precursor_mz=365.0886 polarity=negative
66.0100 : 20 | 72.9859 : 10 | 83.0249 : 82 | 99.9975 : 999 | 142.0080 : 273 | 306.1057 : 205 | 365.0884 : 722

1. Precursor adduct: [M-H]-
2. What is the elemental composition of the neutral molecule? C19H15FN4OS
3. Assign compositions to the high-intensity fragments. 142.0080 C4H4N3OS-; 99.9975 C2H2N3S-
4. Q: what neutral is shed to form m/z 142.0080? C15H10FN
5. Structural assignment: c1cccc(-c2[nH]c3ccc(F)cc3c2CCC(=O)Nc2nncs2)c1
6. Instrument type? Bruker timsTOF Pro 2
7. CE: stepped 20/40/60 eV
8. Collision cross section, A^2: 187.0
